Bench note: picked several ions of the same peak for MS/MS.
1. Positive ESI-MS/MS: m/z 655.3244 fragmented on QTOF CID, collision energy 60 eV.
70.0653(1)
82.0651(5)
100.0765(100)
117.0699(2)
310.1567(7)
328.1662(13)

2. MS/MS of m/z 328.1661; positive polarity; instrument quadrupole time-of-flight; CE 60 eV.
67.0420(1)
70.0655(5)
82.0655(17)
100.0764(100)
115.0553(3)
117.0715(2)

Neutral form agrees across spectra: 327.1586 from 655.3244 as [2M+H]+; 327.1588 from 328.1661 as [M+H]+.
Formula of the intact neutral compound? C18H21N3O3
Peak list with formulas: from the [2M+H]+ precursor, 328.1662 C18H22N3O3+; 310.1567 C18H20N3O2+; 100.0765 C5H10NO+; 82.0651 C5H8N+
Inferred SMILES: O=C(NC1Cc2ccccc2C1)c1coc(CN2CCC(O)C2)n1
Name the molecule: N-(2,3-dihydro-1H-inden-2-yl)-2-[(3-hydroxypyrrolidin-1-yl)methyl]-1,3-oxazole-4-carboxamide
